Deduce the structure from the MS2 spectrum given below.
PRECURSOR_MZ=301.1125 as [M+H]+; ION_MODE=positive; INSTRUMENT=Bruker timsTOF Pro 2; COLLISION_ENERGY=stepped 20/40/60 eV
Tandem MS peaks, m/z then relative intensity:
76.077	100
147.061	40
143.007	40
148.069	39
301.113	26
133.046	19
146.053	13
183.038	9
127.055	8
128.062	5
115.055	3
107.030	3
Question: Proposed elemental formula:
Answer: C14H18ClFN2O2
Question: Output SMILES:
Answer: CN(CCO)C(=O)NC1CC(c2ccc(F)c(Cl)c2)C1
